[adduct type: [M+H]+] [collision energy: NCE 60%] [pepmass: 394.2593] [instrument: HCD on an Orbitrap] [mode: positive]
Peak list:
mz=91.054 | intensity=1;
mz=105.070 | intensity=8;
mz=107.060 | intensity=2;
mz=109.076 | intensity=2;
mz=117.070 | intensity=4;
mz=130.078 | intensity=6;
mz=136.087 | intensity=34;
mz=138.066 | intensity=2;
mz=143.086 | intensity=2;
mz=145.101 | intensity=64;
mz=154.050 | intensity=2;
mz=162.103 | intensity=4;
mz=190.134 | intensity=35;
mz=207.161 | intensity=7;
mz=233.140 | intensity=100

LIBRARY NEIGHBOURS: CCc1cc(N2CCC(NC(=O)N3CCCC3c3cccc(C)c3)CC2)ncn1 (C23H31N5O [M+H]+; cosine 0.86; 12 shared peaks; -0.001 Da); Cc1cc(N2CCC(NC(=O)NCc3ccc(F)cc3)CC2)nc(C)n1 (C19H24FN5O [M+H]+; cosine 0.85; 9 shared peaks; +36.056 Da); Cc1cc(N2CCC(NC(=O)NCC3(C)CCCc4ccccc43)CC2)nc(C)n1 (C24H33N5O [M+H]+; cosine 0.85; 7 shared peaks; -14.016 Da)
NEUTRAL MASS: 393.2529
FORMULA: C23H31N5O
FRAGMENTS: 233.140 C12H17N4O+; 207.161 C11H19N4+; 190.134 C11H16N3+; 145.101 C11H13+; 136.087 C7H10N3+; 130.078 C10H10+; 117.070 C9H9+; 105.070 C8H9+
SMILES: N(C(=O)NC1CCCc2ccc(C)cc21)C1CCN(c2cc(C)nc(C)n2)CC1
